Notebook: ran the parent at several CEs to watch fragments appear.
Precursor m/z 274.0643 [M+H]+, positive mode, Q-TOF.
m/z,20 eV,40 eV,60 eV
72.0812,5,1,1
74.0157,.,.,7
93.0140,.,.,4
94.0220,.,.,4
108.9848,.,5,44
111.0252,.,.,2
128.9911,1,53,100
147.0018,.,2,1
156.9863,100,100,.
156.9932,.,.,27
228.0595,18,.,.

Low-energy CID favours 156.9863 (C7H3ClFO+), whereas high-energy CID favours 128.9911 (C6H3ClF+).
Major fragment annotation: 228.0595 C11H12ClFNO+, 156.9863 C7H3ClFO+, 128.9911 C6H3ClF+. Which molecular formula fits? C12H13ClFNO3. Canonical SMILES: CCC(C(=O)O)N(C)C(=O)c1ccc(Cl)c(F)c1.
